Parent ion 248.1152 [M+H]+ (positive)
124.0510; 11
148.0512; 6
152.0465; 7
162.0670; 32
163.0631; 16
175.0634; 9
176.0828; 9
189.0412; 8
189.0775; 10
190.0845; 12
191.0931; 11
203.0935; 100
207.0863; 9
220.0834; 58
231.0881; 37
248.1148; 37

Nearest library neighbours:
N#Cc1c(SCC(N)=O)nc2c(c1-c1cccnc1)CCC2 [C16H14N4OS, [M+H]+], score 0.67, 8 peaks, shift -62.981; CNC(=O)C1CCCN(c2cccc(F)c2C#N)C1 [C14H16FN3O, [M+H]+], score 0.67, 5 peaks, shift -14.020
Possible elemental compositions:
C6H16F3N5S (+0.3 ppm), C11H13N5O2 (+4.0 ppm), C6H14ClN9 (+7.5 ppm), C10H17NO6 (+9.5 ppm), C8H17N5O2S (-9.6 ppm); 11 CHNOPSFCl formulas within 10 ppm
Best-fit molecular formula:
C11H13N5O2
Precursor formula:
C11H14N5O2+
Which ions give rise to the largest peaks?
231.0881 C11H11N4O2+; 220.0834 C9H10N5O2+; 203.0935 C10H11N4O+; 191.0931 C9H11N4O+; 163.0631 C7H7N4O+
NEUTRAL_LOSSES:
H3N (ammonia) to 231.0881; C2H4 (ethylene) to 220.0834; CH3NO (formamide (or NH3 + CO)) to 203.0935
Compound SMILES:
Cc1noc2ncnc(N(CC(N)=O)C3CC3)c12
Instrument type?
Bruker timsTOF Pro 2
Collision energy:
20 eV
CCS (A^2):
152.1
